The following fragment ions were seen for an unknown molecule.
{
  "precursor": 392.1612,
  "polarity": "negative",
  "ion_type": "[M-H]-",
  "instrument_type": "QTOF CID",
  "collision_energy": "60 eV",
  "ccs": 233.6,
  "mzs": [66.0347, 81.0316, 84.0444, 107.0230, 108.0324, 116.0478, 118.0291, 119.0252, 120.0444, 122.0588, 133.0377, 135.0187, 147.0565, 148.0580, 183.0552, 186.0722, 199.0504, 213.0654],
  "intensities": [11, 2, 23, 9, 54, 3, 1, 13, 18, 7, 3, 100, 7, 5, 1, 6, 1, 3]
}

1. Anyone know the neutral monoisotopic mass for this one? 393.1689
2. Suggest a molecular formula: C22H23N3O4
3. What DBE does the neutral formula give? 13
4. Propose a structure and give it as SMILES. O=C(Nc1ccc(OCCc2ccccc2)nc1)N1CCOC(c2ccco2)C1
